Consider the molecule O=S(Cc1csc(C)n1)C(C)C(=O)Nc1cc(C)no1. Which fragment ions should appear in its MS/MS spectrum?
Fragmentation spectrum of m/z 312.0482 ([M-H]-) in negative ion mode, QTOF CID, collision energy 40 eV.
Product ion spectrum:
strong (>30%): 97.0400 [C4H5N2O-]
medium (5-30%): 96.0320 [C4H4N2O-] 200.0255 [C7H8N2O3S-]
weak (<5%): 124.0258 128.0160 151.0515 [C7H7N2O2-] 152.0596 170.0099 [C7H8NS2-]
